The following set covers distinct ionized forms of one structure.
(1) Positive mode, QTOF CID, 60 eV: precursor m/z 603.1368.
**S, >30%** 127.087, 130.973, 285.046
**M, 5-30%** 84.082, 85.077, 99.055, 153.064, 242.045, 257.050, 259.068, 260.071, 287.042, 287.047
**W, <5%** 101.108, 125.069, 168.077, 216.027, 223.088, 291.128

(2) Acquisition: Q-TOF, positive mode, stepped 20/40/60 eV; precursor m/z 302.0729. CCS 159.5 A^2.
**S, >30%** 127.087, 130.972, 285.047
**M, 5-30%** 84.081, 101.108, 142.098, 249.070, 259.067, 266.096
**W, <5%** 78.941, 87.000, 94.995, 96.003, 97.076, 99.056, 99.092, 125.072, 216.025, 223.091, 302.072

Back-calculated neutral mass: 301.0648 from 603.1368 as [2M+H]+; 301.0656 from 302.0729 as [M+H]+.
Which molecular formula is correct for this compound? C12H16ClN3O2S. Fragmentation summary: from the [2M+H]+ precursor, 285.046 C12H14ClN2O2S+, 127.087 C6H11N2O+, 99.055 C4H7N2O+, 85.077 C4H9N2+, 84.082 C5H10N+. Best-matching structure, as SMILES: NC(=O)N1CCCN(C(=O)Cc2ccc(Cl)s2)CC1.
